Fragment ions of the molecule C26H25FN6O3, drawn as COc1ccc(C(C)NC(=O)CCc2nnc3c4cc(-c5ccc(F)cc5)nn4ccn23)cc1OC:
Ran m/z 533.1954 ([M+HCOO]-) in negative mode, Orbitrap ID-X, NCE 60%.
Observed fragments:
mz = np.array([44.998,134.037,150.055,164.071,186.046,204.066,210.045,234.112,252.068,278.082,280.099,306.079])
rel_int = np.array([65,13,12,14,40,17,13,23,100,22,13,95])
